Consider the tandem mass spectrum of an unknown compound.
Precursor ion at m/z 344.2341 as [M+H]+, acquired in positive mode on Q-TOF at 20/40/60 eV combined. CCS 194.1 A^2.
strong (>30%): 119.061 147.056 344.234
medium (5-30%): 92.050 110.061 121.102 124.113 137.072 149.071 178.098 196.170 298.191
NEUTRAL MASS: 343.2260
PRECURSOR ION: C20H30N3O2+
FRAGMENTS: 298.191 C18H24N3O+; 196.170 C12H22NO+; 178.098 C9H12N3O+; 149.071 C8H9N2O+; 147.056 C8H7N2O+; 124.113 C8H14N+; 121.102 C9H13+; 119.061 C7H7N2+
NEUTRAL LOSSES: C2H6O (ethanol) to 298.191
FORMULA: C20H29N3O2
RDBE: 8
GROUPS: amide, pyrimidine
SMILES: CCOC1CC(N(C)C(=O)c2cnc(C3CC3)nc2)C12CCCCC2
